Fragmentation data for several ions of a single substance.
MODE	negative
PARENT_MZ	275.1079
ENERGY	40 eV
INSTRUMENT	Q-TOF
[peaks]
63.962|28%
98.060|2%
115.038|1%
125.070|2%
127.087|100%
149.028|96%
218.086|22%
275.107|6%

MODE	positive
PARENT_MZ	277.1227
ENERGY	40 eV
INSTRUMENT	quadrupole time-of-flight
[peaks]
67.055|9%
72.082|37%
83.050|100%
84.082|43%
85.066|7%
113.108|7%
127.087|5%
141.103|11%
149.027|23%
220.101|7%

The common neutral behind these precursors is 276.1152 from 275.1079 as [M-H]-, 276.1154 from 277.1227 as [M+H]+.
Formula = C11H20N2O4S
Fragments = from the [M-H]- precursor, 218.086 C9H16NO3S-; 149.028 C5H9O3S-; 127.087 C6H11N2O-; 63.962 O2S-
Smiles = CC1(C)CNC(=O)C1NS(=O)(=O)CC1CCOC1
